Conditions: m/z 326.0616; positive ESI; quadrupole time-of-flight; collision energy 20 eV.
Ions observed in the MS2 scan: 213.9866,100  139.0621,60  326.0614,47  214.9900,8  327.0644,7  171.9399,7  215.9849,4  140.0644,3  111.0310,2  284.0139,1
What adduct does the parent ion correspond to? [M+H]+. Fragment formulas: 213.9866 C8H9BrNO+, 171.9399 C5H3BrNO+, 139.0621 C5H7N4O+. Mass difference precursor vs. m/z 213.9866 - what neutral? C4H8N4. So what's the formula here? C12H16BrN5O. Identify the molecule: 4-bromo-N-(4-ethyl-4H-1,2,4-triazol-3-yl)-1-(propan-2-yl)-1H-pyrrole-2-carboxamide. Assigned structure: n1(C(C)C)cc(Br)cc1C(=O)Nc1nncn1CC.
